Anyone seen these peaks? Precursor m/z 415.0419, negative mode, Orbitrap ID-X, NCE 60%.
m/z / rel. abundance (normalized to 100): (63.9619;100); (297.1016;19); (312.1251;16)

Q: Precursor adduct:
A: [M-H]-
Q: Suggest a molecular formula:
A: C21H17ClO5S
Q: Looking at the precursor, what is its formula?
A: C21H16ClO5S-
Q: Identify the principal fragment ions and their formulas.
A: 63.9619 O2S-
